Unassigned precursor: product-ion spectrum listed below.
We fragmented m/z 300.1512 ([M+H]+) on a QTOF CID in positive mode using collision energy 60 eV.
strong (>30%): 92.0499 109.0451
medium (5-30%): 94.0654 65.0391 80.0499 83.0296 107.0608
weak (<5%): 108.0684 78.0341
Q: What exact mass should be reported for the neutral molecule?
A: 299.1434
Q: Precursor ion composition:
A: C17H19FN3O+
Q: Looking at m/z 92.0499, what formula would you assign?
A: C6H6N+
Q: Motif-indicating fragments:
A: 109.0451 = fluorobenzyl
Q: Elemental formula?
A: C17H18FN3O
Q: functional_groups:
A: lactam; secondary amine; benzene ring; pyridine; aryl fluoride
Q: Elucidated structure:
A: O=C1C(NCc2cccnc2)CCN1Cc1ccc(F)cc1
